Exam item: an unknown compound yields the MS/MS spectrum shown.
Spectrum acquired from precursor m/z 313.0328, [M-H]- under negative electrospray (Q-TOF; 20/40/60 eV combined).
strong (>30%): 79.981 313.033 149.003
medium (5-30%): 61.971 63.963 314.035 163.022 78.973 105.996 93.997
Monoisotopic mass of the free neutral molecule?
314.0395
Which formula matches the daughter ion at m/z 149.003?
C3H5N2O3S-
Top-ranked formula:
C12H14N2O4S2
Count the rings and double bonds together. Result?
7
Substructures:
amide, sulfonamide, furan, thiophene
Resolved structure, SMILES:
Cc1ccc(-c2ccc(C(=O)NCCS(N)(=O)=O)s2)o1
